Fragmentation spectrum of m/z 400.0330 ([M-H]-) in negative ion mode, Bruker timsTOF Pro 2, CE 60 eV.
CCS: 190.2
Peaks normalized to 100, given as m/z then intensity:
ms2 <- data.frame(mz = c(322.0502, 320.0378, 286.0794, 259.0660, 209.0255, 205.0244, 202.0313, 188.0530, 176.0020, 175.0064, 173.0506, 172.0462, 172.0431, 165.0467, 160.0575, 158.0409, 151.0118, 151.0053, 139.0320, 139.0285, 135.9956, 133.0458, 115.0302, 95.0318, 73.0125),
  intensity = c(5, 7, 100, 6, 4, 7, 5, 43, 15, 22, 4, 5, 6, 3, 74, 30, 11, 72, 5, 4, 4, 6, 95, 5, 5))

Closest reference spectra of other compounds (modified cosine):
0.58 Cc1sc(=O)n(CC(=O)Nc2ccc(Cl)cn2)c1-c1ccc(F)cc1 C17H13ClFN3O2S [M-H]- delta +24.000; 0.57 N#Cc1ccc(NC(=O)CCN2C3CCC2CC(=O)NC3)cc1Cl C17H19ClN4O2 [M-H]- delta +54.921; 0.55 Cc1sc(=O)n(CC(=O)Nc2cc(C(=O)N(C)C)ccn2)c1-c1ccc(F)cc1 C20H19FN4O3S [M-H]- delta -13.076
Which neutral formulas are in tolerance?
C19H13ClFN3O2S (+0.4 ppm), C17H15ClF2NO4P (+1.9 ppm), C13H18Cl2FN3O4S (+5.9 ppm), C19H10ClF2N3O3 (+6.0 ppm), C12H12FN7O4S2 (+6.6 ppm); 222 CHNOPSFCl formulas within 10 ppm
Identify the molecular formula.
C19H13ClFN3O2S
Label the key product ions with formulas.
205.0244 C10H6FN2S-; 188.0530 C11H10NS-; 175.0064 C9H4ClN2-; 151.0053 C7H4ClN2-; 135.9956 C7H3ClN-; 115.0302 C7H3N2-; 95.0318 C6H4F-
Deduced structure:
Cc1sc(=O)n(CC(=O)Nc2ccc(C#N)c(Cl)c2)c1-c1ccc(F)cc1
Which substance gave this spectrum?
N-(3-chloro-4-cyanophenyl)-2-[4-(4-fluorophenyl)-5-methyl-2-oxo-2,3-dihydro-1,3-thiazol-3-yl]acetamide
